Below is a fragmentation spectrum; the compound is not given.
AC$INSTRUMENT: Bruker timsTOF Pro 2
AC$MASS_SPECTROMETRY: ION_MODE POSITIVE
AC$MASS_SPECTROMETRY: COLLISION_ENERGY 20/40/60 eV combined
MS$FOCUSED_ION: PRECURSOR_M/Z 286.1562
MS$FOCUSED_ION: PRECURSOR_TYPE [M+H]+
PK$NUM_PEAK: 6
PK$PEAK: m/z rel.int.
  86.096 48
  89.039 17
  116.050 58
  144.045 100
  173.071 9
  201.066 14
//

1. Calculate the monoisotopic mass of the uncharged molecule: 285.1477
2. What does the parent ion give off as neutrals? C5H11N (piperidine) to 201.066
3. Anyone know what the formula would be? C16H19N3O2
4. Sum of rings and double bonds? 9
5. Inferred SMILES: O=C(NCC(=O)N1CCCCC1)c1cc2ccccn2c1
